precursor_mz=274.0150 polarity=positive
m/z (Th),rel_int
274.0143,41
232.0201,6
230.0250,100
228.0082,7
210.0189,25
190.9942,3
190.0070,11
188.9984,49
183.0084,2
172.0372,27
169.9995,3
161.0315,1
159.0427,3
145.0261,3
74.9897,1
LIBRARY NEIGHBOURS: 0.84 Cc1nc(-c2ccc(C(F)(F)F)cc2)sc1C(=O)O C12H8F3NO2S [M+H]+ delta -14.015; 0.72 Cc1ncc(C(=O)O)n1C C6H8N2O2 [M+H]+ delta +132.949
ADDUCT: [M+H]+
NEUTRAL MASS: 273.0071
CANDIDATE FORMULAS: C11H6F3NO2S (+2.2 ppm), C8H14Cl2NO3P (-4.1 ppm), C8H7N3O6S (+7.9 ppm), C6H13ClN3O3PS (-9.7 ppm); 34 CHNOPSFCl formulas within 10 ppm
FORMULA: C11H6F3NO2S
NAME: 2-[4-(trifluoromethyl)phenyl]-1,3-thiazole-5-carboxylic acid
SMILES: O=C(O)c1cnc(-c2ccc(C(F)(F)F)cc2)s1
INSTRUMENT: Bruker timsTOF Pro 2
COLLISION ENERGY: 40 eV
CCS: 154.6
